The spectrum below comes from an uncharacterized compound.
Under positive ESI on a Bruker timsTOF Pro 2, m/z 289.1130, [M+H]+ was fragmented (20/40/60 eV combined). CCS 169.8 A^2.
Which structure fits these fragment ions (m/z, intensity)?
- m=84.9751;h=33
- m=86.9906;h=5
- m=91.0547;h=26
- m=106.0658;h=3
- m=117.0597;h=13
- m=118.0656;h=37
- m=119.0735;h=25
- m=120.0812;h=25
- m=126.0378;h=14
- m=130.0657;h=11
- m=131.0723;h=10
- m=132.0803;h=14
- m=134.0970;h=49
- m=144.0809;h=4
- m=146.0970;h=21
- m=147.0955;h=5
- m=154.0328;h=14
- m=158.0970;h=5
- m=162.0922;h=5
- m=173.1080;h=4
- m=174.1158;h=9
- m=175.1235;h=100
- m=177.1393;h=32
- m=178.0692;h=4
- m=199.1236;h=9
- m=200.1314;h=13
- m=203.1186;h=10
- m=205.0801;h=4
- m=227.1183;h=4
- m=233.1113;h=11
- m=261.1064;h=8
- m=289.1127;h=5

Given [M+H]+, one obtains M = 289.1130 - 1.0073 = 288.1057 Da.
My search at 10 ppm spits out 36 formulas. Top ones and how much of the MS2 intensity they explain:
C11H17FN4O2S +0.3 ppm, 76%
C12H21N2O2PS -1.4 ppm, 77%
C13H21ClN2OS -2.0 ppm, 77%
C6H18ClFN8S +3.3 ppm, 80%
C14H16N4OS +4.3 ppm, 86%
We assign C14H16N4OS, which fits the MS/MS peaks best (+4.3 ppm; RDBE = 9).
Given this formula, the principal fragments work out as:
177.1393 C11H17N2+, loss of C3N2OS
175.1235 C11H15N2+, loss of C3H2N2OS
146.0970 C10H12N+, loss of C4H5N3OS
134.0970 C9H12N+, loss of C5H5N3OS
132.0803 C9H10N+, loss of C5H7N3OS
120.0812 C8H10N+, loss of C6H7N3OS
119.0735 C8H9N+, loss of C6H8N3OS
118.0656 C8H8N+, loss of C6H9N3OS
91.0547 C7H7+, loss of C7H10N4OS
Annotation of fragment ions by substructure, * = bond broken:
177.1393 *N1CCN(c2ccccc2C)CC1
175.1235 *N1CCN(c2ccccc2C)CC1
91.0547 *c1ccccc1C
In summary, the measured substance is C1CN(C(=O)c2cnns2)CCN1c1ccccc1C, of composition C14H16N4OS.
